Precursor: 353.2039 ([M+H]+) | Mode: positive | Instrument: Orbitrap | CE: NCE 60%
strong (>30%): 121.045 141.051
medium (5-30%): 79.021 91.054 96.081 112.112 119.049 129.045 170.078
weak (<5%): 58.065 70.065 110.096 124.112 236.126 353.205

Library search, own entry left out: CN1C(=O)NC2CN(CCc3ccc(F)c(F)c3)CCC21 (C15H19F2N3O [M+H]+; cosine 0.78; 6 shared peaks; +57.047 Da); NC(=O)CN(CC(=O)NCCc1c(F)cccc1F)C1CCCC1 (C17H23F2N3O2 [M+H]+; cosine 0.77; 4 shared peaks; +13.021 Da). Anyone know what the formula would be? C19H26F2N2O2. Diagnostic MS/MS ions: 91.054 = benzyl/tropylium. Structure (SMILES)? CCN1CC2(CCN(CCc3cc(F)ccc3F)CC2)OC(C)C1=O.
